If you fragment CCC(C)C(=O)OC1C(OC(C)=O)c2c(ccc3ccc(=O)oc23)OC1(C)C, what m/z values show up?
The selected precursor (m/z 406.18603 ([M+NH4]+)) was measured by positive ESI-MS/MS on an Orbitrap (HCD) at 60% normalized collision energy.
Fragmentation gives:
big peaks (> 30 %): 57.06968 [C4H9+], 175.03908 [C10H7O3+], 227.07047 [C14H11O3+]
mid-size peaks (5–30 %): 143.08543, 171.08054 [C12H11O+], 199.03911 [C12H7O3+], 199.07546 [C13H11O2+], 245.08107 [C14H13O4+]
